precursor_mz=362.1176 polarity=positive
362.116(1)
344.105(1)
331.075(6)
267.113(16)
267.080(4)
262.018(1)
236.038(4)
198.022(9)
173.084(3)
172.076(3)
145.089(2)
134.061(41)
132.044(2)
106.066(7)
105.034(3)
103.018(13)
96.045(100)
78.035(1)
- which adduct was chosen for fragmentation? [M+H]+
- Which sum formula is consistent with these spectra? C17H19N3O4S
- Fragment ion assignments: 331.075 C16H15N2O4S+, 267.080 C12H15N2O3S+, 236.038 C11H10NO3S+, 198.022 C8H8NO3S+, 134.061 C8H8NO+, 106.066 C7H8N+, 103.018 C7H3O+, 96.045 C5H6NO+
- Proposed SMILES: CNC(=O)c1ccc(S(=O)(=O)N2CCC(Oc3cccnc3)C2)cc1
- Instrument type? Bruker timsTOF Pro 2
- Energy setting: 40 eV
- Collision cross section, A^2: 174.5
